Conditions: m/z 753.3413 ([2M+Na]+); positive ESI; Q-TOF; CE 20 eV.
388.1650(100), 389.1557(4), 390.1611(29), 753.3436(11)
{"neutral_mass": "365.1758", "formula": "C20H28ClNO3", "rdbe": "7"}
